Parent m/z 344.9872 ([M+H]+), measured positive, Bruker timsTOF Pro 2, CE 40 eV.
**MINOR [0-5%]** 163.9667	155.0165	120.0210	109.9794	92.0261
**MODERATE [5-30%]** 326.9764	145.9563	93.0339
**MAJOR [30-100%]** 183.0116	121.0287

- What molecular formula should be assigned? C13H10Cl2N2O3S
- Suggested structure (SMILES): CS(=O)(=O)c1ccc(C(=O)Nc2ncc(Cl)cc2Cl)cc1
